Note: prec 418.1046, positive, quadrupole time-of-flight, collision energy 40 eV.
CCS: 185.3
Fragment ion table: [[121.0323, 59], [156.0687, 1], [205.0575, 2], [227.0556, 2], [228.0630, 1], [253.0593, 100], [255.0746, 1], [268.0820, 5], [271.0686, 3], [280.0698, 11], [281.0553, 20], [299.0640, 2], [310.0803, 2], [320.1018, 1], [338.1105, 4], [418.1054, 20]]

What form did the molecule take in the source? [M+H]+
Exact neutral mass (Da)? 417.0970
What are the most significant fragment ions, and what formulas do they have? 338.1105 C16H15F3N3O2+; 280.0698 C13H9F3N3O+; 253.0593 C12H8F3N2O+; 121.0323 C4H9O2S+
Identify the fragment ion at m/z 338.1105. C16H15F3N3O2+
Mass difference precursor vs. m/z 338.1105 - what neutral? CH4O2S
Candidate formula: C17H18F3N3O4S
Structure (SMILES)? C(CCNC(=O)c1nn(-c2cccc(C(F)(F)F)c2)c(C)cc1=O)S(C)(=O)=O
